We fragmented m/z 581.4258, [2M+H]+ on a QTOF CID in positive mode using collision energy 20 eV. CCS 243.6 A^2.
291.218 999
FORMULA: C16H26N4O
FRAGMENTS: 291.218 C16H27N4O+
